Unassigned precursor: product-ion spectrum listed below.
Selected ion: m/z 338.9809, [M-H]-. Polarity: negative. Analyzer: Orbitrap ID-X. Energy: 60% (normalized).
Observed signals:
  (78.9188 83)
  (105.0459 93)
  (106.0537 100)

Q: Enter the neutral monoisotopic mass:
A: 339.9881
Q: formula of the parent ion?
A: C13H12BrN2O2S-
Q: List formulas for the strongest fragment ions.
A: 106.0537 C6H6N2-, 105.0459 C6H5N2-, 78.9188 Br-
Q: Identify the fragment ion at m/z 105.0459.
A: C6H5N2-
Q: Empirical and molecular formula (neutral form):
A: C13H13BrN2O2S
Q: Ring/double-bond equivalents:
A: 8
Q: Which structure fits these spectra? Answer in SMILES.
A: Cc1ccc(NS(=O)(=O)Cc2ccc(Br)cc2)nc1
